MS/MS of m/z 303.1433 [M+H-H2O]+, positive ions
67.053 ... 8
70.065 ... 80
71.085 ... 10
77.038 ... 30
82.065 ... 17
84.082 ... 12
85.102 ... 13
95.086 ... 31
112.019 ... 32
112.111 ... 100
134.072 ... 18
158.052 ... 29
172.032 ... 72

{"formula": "C13H19F3N4O2", "smiles": "O=C(Nc1cn(C)nc1C(F)(F)F)N(CC(C)(C)O)C1CC1", "instrument": "Bruker timsTOF Pro 2", "collision_energy": "40 eV", "ccs": "169.1"}
